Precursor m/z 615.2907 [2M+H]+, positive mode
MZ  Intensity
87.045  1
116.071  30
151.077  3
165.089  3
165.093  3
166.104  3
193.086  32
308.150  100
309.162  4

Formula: C16H21NO5
Name: 1-[3-(3,5-dimethoxyphenyl)propanoyl]pyrrolidine-3-carboxylic acid
Smiles: COc1cc(CCC(=O)N2CCC(C(=O)O)C2)cc(OC)c1
Instrument: Bruker timsTOF Pro 2
Collision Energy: 40 eV
Ccs: 241.3
